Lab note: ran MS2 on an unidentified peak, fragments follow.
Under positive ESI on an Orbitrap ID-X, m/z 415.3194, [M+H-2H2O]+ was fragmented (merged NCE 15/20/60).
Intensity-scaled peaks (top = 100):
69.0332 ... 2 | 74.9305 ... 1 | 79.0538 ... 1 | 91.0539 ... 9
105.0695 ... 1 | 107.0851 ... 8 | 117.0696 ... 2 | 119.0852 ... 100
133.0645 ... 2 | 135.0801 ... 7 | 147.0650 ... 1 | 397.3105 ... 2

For [M+H-2H2O]+ the neutral molecule weighs 415.3194 + 35.0139 = 450.3333.
A 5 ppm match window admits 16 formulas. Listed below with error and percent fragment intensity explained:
C27H46O5 -2.8 ppm, 97%
C23H42N6O3 +3.1 ppm, 97%
C20H46N6O3S -4.3 ppm, 95%
Parsimony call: C27H46O5 (-2.8 ppm, RDBE 5) beats C23H42N6O3, which covers the fragments equally but needs more heteroatom kinds.
Subformula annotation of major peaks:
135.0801 C9H11O+, loss of C18H32O2
119.0852 C9H11+, loss of C18H32O3
107.0851 C8H11+, loss of C19H32O3
91.0539 C7H7+, loss of C20H36O3
So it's C1(O)CC2C(C(O)C(CC)C3CC(O)CCC32C)C2CCC(C(C)CC(C)C(=O)O)C12C, which fits C27H46O5.
What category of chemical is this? Bile acids, alcohols and derivatives
